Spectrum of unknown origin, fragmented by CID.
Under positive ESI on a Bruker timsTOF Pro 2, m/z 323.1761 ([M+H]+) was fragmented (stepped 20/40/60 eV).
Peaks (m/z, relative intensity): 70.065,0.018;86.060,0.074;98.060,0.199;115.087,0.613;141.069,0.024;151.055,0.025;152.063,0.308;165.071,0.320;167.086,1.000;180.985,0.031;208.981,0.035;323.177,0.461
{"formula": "C20H22N2O2", "smiles": "NC(=O)C1CCN(C(=O)CC(c2ccccc2)c2ccccc2)C1"}
